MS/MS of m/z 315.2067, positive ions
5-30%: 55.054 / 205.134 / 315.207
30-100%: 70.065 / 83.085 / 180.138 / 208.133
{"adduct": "[M+H]+", "neutral_mass": "314.1994", "candidate_formulas": "C19H26N2O2 (0.0 ppm), C10H28FN6O2P (-0.4 ppm), C16H30ClF3 (+1.9 ppm); 11 CHNOPSFCl formulas within 5 ppm", "formula": "C19H26N2O2", "fragments": "208.133 C12H18NO2+; 180.138 C11H18NO+; 83.085 C6H11+; 70.065 C4H8N+; 55.054 C4H7+", "smiles": "O=C(NCc1ccccc1)C1CCCN1C(=O)C1CCCCC1", "instrument": "Orbitrap ID-X", "collision_energy": "NCE 15/20/60 merged"}
